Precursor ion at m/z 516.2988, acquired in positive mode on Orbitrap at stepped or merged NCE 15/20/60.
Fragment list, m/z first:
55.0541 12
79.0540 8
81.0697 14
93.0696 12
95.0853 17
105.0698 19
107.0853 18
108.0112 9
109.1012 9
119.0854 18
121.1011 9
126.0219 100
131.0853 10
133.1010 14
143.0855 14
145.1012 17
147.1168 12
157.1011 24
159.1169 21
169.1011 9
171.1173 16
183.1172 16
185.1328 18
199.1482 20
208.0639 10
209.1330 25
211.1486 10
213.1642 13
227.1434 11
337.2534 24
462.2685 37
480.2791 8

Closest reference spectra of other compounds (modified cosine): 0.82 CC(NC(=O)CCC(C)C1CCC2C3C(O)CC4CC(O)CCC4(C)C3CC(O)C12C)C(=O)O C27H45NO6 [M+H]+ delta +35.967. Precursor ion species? [M+H]+. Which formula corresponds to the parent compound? C26H45NO7S. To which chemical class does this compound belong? Lipids and lipid-like molecules / Steroids and steroid derivatives. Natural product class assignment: Terpenoids; Steroids. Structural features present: amide; alcohol; sulfonic acid; steroid-type tetracycle. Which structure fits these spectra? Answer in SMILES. CC(CCC(=O)NCCS(=O)(=O)O)C1CCC2C3C(O)CC4CC(O)CCC4(C)C3CC(O)C12C.
